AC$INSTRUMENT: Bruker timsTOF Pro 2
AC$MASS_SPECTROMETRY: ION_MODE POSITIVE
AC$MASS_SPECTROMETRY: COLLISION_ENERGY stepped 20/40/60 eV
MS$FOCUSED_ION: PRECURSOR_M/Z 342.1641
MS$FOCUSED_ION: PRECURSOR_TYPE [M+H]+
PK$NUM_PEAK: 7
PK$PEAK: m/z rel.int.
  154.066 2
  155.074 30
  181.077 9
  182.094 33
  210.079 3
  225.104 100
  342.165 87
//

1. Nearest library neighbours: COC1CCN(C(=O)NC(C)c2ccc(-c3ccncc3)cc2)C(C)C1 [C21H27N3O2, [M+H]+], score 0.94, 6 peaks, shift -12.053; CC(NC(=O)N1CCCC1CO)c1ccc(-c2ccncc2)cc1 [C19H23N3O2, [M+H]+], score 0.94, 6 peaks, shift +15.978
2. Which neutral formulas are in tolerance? C19H23N3OS (+1.9 ppm), C24H20FN (-3.4 ppm), C13H23ClF3N5 (-7.6 ppm); 43 CHNOPSFCl formulas within 10 ppm
3. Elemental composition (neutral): C19H23N3OS
4. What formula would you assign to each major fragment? 225.104 C14H13N2O+; 210.079 C13H10N2O+; 181.077 C12H9N2+; 155.074 C11H9N+
5. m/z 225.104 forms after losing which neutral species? C5H11NS
6. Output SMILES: C1CSCCN(C(=O)NC(C)c2ccc(-c3ccncc3)cc2)C1
